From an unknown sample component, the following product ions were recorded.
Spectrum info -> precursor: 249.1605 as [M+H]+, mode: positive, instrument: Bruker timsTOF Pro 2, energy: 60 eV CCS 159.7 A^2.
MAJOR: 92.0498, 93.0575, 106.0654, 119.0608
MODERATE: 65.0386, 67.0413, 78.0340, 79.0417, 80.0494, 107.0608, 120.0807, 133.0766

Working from [M+H]+: M = 249.1605 - 1.0073 = 248.1532 Da.
10 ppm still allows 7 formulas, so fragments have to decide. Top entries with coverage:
C7H20N8S +0.2 ppm, 49%
C14H20N2O2 +3.0 ppm, 96%
C7H17FN8O +9.2 ppm, 54%
Fragment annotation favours C14H20N2O2, with a +3.0 ppm error and RDBE of 6.
The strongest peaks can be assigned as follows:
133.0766 C8H9N2+, loss of C6H12O2
119.0608 C7H7N2+, loss of C7H14O2
106.0654 C7H8N+, loss of C7H13NO2
93.0575 C6H7N+, loss of C8H14NO2
92.0498 C6H6N+, loss of C8H15NO2
80.0494 C5H6N+, loss of C9H15NO2
79.0417 C5H5N+, loss of C9H16NO2
Fragment-to-structure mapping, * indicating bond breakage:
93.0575 *Cc1ccncc1
92.0498 *Cc1ccncc1
80.0494 *c1ccncc1
79.0417 *c1ccncc1
Final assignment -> N-cyclopropyl-3-hydroxy-3-methyl-N-[(pyridin-4-yl)methyl]butanamide, C14H20N2O2, CC(C)(O)CC(=O)N(Cc1ccncc1)C1CC1
